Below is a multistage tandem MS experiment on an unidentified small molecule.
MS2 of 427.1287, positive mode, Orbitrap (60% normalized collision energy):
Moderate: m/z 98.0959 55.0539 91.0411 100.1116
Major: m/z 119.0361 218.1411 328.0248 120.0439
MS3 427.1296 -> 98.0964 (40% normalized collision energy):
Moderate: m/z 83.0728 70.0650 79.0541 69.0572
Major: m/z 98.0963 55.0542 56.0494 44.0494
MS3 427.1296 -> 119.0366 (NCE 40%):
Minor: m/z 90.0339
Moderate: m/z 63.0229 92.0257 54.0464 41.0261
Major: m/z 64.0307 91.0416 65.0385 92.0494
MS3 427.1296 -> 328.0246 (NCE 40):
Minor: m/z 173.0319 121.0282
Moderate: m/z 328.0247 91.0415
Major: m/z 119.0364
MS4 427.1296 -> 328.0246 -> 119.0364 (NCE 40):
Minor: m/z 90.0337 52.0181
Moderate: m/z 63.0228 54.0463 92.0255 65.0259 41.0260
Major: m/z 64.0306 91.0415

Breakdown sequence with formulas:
C20H22F3N2O3S+ -(C14H10F3NO3S)-> C6H12N+
C20H22F3N2O3S+ -(C13H17F3NO2S)-> C7H5NO+
C20H22F3N2O3S+ -(C6H13N)-> C14H9F3NO3S+ -(C7H4F3O2S)-> C7H5NO+
Fragmented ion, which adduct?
[M+H]+
Q: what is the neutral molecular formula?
C20H21F3N2O3S
Structure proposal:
O=C(c1ccc(NS(=O)(=O)c2cccc(C(F)(F)F)c2)cc1)N1CCCCCC1
